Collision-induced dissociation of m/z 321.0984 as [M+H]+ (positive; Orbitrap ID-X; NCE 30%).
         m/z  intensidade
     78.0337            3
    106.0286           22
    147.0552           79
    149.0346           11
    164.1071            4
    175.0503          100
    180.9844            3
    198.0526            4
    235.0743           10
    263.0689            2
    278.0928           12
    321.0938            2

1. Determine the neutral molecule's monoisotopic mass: 320.0909
2. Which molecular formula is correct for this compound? C17H12N4O3
3. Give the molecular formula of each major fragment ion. 175.0503 C9H7N2O2+; 147.0552 C8H7N2O+; 78.0337 C5H4N+
4. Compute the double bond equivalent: 14
5. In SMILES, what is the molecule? COc1ccc(-c2noc(-c3cc(-c4cccnc4)on3)n2)cc1
6. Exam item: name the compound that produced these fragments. 3-{3-[3-(4-methoxyphenyl)-1,2,4-oxadiazol-5-yl]-1,2-oxazol-5-yl}pyridine
